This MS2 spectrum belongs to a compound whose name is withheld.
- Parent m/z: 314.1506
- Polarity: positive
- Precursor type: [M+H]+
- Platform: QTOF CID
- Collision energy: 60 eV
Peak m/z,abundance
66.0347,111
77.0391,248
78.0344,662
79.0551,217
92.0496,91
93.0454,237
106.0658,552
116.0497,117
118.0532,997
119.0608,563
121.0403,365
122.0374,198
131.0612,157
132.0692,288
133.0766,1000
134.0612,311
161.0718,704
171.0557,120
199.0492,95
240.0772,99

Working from [M+H]+: M = 314.1506 - 1.0073 = 313.1433 Da.
Against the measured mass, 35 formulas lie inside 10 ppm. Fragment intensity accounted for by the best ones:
C17H19N3O3 +2.2 ppm, 100%
C12H20ClN7O +4.9 ppm, 98%
C11H20N7O2P +5.5 ppm, 100%
Rather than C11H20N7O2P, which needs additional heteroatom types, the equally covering C17H19N3O3 is selected (+2.2 ppm, RDBE 10).
Key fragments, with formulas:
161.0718 C9H9N2O+, loss of C8H11NO2
133.0766 C8H9N2+, loss of C9H11NO3
121.0403 C6H5N2O+, loss of C11H15NO2
119.0608 C7H7N2+, loss of C10H13NO3
118.0532 C7H6N2+, loss of C10H14NO3
106.0658 C7H8N+, loss of C10H12N2O3
78.0344 C5H4N+, loss of C12H16N2O3
Possible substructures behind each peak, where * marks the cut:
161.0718 *C(=O)c1ccc(NC2CC2)nc1
133.0766 *c1ccc(NC2CC2)nc1
78.0344 *c1ccc(*)nc1
What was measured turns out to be c1(OC)cc(NC(=O)c2ccc(NC3CC3)nc2)cc(OC)c1, i.e. C17H19N3O3.
